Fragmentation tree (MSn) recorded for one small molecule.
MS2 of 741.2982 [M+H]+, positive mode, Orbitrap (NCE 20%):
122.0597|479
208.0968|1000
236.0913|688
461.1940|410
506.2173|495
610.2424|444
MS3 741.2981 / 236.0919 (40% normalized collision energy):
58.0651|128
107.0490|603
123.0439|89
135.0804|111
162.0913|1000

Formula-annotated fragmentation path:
C37H49N4O8S2+, minus C25H35N3O4S2 gives C12H14NO4+
Neutral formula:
C37H48N4O8S2
Identify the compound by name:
Odevixibat
Give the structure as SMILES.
CCCCC1(CCCC)CN(c2ccccc2)c2cc(SC)c(OCC(=O)NC(C(=O)NC(CC)C(=O)O)c3ccc(O)cc3)cc2S(=O)(=O)N1
